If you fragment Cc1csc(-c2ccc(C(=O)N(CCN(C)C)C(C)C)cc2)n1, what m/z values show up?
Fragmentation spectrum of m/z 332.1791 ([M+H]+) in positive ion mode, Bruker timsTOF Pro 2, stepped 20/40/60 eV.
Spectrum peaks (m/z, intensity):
BEGIN PEAKS
	147.0271 30
	174.0381 448
	202.0330 554
	245.0756 677
	287.1230 999
	332.1802 90
END PEAKS
CCS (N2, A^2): 187.6
